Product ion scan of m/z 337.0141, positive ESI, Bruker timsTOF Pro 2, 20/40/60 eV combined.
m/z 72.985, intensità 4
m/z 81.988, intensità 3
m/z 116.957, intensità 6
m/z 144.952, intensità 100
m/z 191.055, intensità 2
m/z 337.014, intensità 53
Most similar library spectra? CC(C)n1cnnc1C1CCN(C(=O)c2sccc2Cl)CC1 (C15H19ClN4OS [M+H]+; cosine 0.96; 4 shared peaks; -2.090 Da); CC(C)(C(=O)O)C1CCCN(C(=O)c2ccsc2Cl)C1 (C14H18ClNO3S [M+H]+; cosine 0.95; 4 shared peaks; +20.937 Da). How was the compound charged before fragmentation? [M+H]+. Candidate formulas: C16H7F3O3S (+0.1 ppm), C11H8ClF3N4OS (+2.6 ppm), C11H10F6OS2 (-2.7 ppm), C19H9FOS2 (-3.2 ppm), C14H7ClF2N4S (+6.0 ppm); 122 CHNOPSFCl formulas within 10 ppm. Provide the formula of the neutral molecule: C11H8ClF3N4OS. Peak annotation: 144.952 C5H2ClOS+. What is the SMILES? n1nc2n(c1C(F)(F)F)CCN(C(=O)c1sccc1Cl)C2.
